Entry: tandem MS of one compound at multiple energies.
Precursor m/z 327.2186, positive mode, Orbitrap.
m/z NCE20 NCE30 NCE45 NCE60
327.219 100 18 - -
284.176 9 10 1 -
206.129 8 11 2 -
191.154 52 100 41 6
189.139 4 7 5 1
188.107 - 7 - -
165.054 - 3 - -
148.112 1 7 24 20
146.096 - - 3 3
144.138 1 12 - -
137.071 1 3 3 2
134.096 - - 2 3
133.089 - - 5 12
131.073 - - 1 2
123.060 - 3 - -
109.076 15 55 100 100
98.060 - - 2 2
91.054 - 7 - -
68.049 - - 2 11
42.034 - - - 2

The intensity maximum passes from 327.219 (C19H27N4O+) at low energy to 109.076 (C6H9N2+) at high energy.
Question: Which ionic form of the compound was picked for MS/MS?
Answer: [M+H]+
Question: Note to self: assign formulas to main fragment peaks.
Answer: 206.129 C11H16N3O+; 191.154 C12H19N2+; 148.112 C10H14N+; 133.089 C9H11N+; 109.076 C6H9N2+; 68.049 C4H6N+
Question: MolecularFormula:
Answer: C19H26N4O
Question: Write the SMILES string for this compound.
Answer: c1(C)n[nH]c(C)c1CC(=O)N1CCN(c2cccc(C)c2C)CC1
